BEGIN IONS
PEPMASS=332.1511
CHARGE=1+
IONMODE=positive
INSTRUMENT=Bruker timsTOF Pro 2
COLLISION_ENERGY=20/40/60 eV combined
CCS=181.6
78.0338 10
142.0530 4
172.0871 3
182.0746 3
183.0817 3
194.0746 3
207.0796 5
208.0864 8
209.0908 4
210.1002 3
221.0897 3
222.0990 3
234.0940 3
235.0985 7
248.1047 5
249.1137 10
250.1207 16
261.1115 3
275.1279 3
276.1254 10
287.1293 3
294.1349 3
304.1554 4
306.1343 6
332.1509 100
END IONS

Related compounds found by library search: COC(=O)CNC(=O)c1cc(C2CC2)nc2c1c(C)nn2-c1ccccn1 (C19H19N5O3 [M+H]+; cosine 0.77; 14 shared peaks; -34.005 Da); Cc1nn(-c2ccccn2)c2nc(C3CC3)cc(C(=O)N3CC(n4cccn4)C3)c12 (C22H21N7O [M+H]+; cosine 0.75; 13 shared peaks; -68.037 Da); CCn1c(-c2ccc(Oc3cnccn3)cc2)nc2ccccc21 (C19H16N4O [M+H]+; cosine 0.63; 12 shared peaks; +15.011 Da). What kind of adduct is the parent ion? [M+H]+. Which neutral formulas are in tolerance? C19H17N5O (+1.6 ppm), C16H21N5OS (-8.6 ppm), C10H20F3N5O4 (-8.8 ppm); 43 CHNOPSFCl formulas within 10 ppm. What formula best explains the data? C19H17N5O. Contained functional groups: amide; pyridine; pyrazole; alkyne. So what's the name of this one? 6-cyclopropyl-3-methyl-N-(prop-2-yn-1-yl)-1-(pyridin-2-yl)-1H-pyrazolo[3,4-b]pyridine-4-carboxamide. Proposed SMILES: C#CCNC(=O)c1cc(C2CC2)nc2c1c(C)nn2-c1ccccn1.
